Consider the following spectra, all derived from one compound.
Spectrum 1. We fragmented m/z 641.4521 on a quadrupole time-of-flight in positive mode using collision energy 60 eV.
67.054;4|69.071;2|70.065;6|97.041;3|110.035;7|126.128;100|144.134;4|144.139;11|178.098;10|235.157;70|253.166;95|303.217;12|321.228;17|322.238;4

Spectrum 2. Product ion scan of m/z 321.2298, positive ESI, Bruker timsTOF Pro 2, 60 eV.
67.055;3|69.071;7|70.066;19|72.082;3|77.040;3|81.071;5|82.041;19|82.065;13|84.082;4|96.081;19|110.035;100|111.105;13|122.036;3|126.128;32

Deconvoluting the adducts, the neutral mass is 320.2224 from 641.4521 as [2M+H]+, 320.2225 from 321.2298 as [M+H]+.
MolecularFormula:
C17H28N4O2
Main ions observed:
from the [M+H]+ precursor, 126.128 C8H16N+; 110.035 C4H4N3O+; 96.081 C6H10N+; 82.041 C3H4N3+; 70.066 C4H8N+
Annotation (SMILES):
CC(C1CC1)n1cc(NC(=O)N2CC(C)(C)OC(C)(C)C2)cn1
